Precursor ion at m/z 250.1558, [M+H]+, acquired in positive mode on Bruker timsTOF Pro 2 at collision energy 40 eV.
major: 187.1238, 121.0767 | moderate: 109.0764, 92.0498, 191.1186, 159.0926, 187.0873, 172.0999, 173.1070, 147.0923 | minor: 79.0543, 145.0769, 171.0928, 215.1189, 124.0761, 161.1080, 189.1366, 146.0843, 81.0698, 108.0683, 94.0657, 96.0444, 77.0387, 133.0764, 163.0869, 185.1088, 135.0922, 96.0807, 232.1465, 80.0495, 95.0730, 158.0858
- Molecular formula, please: C13H19N3O2
- Assign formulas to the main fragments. 187.1238 C12H15N2+, 121.0767 C7H9N2+, 109.0764 C6H9N2+
- Structure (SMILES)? Cc1ccnc(N2CCCC(O)(CC(N)=O)C2)c1
- Can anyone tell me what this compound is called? 2-[3-hydroxy-1-(4-methylpyridin-2-yl)piperidin-3-yl]acetamide
